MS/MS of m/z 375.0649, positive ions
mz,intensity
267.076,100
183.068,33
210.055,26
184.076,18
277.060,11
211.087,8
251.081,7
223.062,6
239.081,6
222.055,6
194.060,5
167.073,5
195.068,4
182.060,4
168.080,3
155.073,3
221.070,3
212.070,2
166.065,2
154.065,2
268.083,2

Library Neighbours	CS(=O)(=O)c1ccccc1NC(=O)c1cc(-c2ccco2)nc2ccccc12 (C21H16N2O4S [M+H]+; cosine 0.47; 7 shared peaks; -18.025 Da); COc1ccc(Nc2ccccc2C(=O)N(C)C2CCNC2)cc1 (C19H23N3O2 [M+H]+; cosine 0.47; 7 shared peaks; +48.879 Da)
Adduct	[M+H]+
Neutral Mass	374.0573
Formula	C17H14N2O6S
Fragments	277.060 C16H9N2O3+; 267.076 C15H11N2O3+; 251.081 C15H11N2O2+
Class	Benzopyrans / 1-benzopyrans
Groups	aniline nitrogen, sulfonamide, benzene ring
Smiles	CS(=O)(=O)Nc1cc2occ(NC=O)c(=O)c2cc1Oc1ccccc1
Name	Iguratimod
Instrument	Orbitrap ID-X
Collision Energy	NCE 60%
